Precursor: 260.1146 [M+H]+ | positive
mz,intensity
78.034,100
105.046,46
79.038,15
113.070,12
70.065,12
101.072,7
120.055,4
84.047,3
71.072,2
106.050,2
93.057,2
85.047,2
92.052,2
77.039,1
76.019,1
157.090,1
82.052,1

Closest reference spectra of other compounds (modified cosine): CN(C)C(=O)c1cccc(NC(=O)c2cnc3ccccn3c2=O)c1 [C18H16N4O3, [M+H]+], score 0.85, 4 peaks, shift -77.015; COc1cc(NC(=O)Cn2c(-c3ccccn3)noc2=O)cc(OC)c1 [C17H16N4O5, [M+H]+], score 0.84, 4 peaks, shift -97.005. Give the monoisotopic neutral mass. 259.1069. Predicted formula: C12H13N5O2. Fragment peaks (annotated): 113.070 C5H9N2O+, 78.034 C5H4N+, 70.065 C4H8N+. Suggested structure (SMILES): O=C1NCCCN1Cc1nc(-c2ccccn2)no1. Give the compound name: 1-{[3-(pyridin-2-yl)-1,2,4-oxadiazol-5-yl]methyl}-1,3-diazinan-2-one. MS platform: Bruker timsTOF Pro 2. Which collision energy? 60 eV. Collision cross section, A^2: 159.1.
